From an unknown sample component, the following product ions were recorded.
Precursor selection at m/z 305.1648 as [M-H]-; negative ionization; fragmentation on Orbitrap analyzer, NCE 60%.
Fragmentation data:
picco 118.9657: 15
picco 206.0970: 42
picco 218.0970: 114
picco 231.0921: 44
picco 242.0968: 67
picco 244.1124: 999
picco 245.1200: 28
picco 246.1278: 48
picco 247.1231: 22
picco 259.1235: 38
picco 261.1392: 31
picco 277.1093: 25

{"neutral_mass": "306.1732", "precursor_ion": "C20H21N2O-", "formula": "C20H22N2O", "rdbe": "11", "class": "Organoheterocyclic compounds > Indoles and derivatives > Carbazoles", "name": "CASIN", "smiles": "OCCNC1CCCc2c1[nH]c1ccc(-c3ccccc3)cc21"}
